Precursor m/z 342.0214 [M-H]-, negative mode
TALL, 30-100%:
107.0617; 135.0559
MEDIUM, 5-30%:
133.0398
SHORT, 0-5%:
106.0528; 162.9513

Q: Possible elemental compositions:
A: C7H13F4N3O4S2 (+0.9 ppm), C14H12Cl2FN3O2 (-1.1 ppm), C8H14F4NO5PS (+5.9 ppm); 112 CHNOPSFCl formulas within 10 ppm
Q: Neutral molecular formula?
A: C14H12Cl2FN3O2
Q: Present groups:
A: amide; benzene ring; imidazole; aryl fluoride; aryl chloride
Q: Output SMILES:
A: O=C(NC1(c2ncc[nH]2)CCOC1)c1cc(F)c(Cl)cc1Cl
Q: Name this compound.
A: 2,4-dichloro-5-fluoro-N-[3-(1H-imidazol-2-yl)oxolan-3-yl]benzamide
Q: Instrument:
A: Bruker timsTOF Pro 2
Q: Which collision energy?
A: 40 eV
Q: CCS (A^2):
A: 171.5
